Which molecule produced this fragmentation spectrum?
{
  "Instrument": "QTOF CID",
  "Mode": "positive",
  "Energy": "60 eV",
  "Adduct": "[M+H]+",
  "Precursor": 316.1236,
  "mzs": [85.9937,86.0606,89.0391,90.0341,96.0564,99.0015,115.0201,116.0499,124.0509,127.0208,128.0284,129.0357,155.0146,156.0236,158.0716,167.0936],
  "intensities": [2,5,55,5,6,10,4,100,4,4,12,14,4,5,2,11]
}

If [M+H]+ is correct, the neutral compound is 316.1236 - 1.0073 = 315.1163 Da.
42 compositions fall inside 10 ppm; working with C15H17N5OS (+3.0 ppm; RDBE 10).
Can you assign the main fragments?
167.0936 C7H11N4O+, loss of C8H7NS
128.0284 C4H6N3S+, loss of C11H12N2O
116.0499 C8H6N+, loss of C7H12N4OS
99.0015 C3H3N2S+, loss of C12H15N3O
89.0391 C7H5+, loss of C8H13N5OS
In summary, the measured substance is Cc1nnc(SCc2ccccc2C#N)n1CC(=O)N(C)C, of composition C15H17N5OS.
